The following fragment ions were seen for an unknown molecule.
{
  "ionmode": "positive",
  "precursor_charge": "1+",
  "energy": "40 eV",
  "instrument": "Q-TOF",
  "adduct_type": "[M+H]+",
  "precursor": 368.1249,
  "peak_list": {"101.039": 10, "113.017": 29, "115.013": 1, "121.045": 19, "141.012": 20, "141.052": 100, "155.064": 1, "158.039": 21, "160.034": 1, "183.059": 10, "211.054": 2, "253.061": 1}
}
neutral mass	367.1166
precursor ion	C17H20F2N3O2S+
fragments	141.052 C8H7F2+, 121.045 C8H6F+, 113.017 C4H5N2S+, 101.039 C8H5+
formula	C17H19F2N3O2S
rdbe	9
groups	amide, benzene ring, thiazole, aryl fluoride
smiles	CC(C)C(=O)Nc1nc(CC(=O)NC(C)c2ccc(F)cc2F)cs1
name	N-[4-({[1-(2,4-difluorophenyl)ethyl]carbamoyl}methyl)-1,3-thiazol-2-yl]-2-methylpropanamide
